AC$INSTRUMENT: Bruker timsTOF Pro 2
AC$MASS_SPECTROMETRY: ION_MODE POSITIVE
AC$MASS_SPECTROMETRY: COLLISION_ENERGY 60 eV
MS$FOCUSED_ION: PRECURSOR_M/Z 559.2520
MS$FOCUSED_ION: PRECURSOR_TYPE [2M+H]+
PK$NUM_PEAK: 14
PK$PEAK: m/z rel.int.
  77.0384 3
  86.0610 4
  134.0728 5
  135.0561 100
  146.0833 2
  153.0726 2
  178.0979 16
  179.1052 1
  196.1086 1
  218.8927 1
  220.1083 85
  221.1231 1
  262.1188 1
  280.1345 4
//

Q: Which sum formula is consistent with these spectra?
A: C13H17N3O4
Q: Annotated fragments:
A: 220.1083 C11H14N3O2+; 178.0979 C9H12N3O+; 135.0561 C7H7N2O+; 134.0728 C7H8N3+; 86.0610 C4H8NO+
Q: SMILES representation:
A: O=C(O)CC1COCCN1C(=O)c1cc(C2CC2)[nH]n1
